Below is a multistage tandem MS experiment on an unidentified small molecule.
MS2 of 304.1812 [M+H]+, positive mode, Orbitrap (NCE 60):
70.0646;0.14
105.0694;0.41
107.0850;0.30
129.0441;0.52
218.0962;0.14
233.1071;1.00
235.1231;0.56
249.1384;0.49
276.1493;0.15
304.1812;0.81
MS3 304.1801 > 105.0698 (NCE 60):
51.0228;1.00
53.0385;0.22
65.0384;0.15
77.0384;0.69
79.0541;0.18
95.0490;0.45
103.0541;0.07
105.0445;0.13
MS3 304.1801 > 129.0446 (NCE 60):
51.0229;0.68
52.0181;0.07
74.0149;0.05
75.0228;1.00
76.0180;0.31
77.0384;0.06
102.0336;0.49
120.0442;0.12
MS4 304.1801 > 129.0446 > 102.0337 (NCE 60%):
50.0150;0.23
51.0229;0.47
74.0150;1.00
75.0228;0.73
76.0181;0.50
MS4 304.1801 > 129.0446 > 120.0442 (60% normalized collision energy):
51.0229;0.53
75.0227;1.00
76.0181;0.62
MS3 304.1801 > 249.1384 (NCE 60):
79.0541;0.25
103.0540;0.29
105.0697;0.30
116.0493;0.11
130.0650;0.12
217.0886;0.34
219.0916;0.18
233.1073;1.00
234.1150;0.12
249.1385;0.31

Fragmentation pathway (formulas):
C20H22N3+ -(C12H13N3)-> C8H9+
C20H22N3+ -(C12H17N)-> C8H5N2+ -(CHN)-> C7H4N+
C20H22N3+ -(C3H5N)-> C17H17N2+
formula: C20H21N3
smiles: Cc1ccc(-c2nnc(N3CCCC3)c3ccccc23)cc1C
name: 1-(3,4-dimethylphenyl)-4-(1-pyrrolidinyl)phthalazine
